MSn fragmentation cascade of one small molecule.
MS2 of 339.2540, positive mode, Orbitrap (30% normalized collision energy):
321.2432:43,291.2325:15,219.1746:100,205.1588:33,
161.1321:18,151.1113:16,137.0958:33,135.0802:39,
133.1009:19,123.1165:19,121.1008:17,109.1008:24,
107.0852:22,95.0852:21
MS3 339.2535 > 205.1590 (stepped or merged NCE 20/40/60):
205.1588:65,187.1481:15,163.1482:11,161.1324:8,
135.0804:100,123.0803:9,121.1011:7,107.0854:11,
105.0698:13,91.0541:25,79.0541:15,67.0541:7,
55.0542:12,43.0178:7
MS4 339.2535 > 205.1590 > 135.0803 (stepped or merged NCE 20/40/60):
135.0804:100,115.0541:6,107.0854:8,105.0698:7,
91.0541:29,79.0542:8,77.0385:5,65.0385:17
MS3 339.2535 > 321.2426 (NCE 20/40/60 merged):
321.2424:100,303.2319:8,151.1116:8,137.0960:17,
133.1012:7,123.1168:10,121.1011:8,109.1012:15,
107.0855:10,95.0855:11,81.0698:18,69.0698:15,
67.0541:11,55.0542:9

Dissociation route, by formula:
C20H35O4+ -(C6H14O3)-> C14H21O+ -(C5H10)-> C9H11O+
C20H35O4+ -(H2O)-> C20H33O3+
Ionized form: [M+H]+. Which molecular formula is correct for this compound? C20H34O4. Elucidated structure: CC1=CC(=O)C2C(C)(C)CCCC2(C)C1CCC(C)(O)C(O)CO.
